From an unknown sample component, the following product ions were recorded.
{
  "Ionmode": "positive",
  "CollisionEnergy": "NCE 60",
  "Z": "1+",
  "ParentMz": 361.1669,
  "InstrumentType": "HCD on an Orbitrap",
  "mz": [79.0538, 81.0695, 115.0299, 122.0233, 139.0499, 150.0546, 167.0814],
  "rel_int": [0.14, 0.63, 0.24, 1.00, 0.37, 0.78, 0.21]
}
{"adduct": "[M+H]+", "formula": "C18H21FN4O3", "smiles": "CCOc1ccc(C(=O)NC2CCC(Oc3ncc(F)cn3)CC2)cn1"}
